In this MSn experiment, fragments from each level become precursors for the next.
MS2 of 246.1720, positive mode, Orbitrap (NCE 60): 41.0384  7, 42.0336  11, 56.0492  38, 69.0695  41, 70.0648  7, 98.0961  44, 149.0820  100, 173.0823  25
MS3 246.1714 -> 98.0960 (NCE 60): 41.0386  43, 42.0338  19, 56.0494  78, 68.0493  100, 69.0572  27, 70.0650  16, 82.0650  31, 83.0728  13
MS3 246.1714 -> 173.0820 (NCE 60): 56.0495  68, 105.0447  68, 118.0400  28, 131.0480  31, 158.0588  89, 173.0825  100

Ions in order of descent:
C13H20N5+ -(C7H8N4)-> C6H12N+
C13H20N5+ -(C4H11N)-> C9H9N4+
Adduct: [M+H]+
Formula: C13H19N5
Smiles: c1cc2c(N(C)C3CNCCC3C)ncnc2[nH]1
